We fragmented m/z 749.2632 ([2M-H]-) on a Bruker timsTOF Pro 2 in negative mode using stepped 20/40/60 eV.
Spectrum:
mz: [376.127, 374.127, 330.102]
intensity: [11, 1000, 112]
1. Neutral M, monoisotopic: 375.1350
2. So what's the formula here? C19H22ClN3O3
3. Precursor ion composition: C38H43Cl2N6O6-
4. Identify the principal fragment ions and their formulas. 374.127 C19H21ClN3O3-; 330.102 C17H17ClN3O2-
5. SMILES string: COc1cc2c(cc1Cl)CN(C(=O)c1n[nH]c3c1CC(C)OC3C)CC2
